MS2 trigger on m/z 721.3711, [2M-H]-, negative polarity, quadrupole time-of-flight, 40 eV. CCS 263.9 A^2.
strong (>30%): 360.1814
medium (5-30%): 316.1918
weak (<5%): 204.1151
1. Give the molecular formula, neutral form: C20H27NO5
2. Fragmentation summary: 360.1814 C20H26NO5-; 316.1918 C19H26NO3-
3. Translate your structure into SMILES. OC(=O)C1CCN(C(=O)C2(c3ccc(OC)c(OC)c3)CCCCC2)C1
